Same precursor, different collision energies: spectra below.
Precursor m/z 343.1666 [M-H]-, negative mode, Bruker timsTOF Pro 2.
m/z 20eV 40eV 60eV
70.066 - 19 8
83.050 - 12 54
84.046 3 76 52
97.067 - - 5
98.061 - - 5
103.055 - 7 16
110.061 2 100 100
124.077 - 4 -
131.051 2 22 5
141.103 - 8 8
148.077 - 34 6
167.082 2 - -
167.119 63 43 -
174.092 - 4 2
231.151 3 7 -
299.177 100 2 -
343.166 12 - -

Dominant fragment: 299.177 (C18H23N2O2-) at low energy, 110.061 (C6H8NO-) at high energy.
1. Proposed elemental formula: C19H24N2O4
2. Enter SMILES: O=C(CCc1ccccc1)N1CCCN(C(=O)C2(C(=O)O)CC2)CC1
